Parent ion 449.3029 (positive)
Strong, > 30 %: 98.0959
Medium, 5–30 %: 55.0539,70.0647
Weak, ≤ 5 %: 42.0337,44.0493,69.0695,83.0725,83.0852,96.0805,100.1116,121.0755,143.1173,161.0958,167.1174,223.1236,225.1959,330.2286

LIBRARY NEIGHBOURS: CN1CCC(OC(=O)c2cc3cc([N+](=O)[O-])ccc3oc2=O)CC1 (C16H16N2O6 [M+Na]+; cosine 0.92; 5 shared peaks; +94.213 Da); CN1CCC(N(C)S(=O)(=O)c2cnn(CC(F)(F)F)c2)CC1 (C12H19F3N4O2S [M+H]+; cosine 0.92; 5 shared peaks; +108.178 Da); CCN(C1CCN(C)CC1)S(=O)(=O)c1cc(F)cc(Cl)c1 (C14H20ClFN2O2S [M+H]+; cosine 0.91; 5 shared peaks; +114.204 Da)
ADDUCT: [M+H]+
FORMULA: C26H36N6O
PRECURSOR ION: C26H37N6O+
FRAGMENTS: 98.0959 C6H12N+, 70.0647 C4H8N+, 55.0539 C4H7+
NAME: 1-{4-[4-(1-METHYLPIPERIDIN-4-YL)PIPERAZINE-1-CARBONYL]PYRIDIN-2-YL}-3-PHENYLPIPERAZINE
SMILES: c1(C2CN(c3cc(C(=O)N4CCN(C5CCN(C)CC5)CC4)ccn3)CCN2)ccccc1
INSTRUMENT: Orbitrap ID-X
COLLISION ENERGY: 60% (normalized)
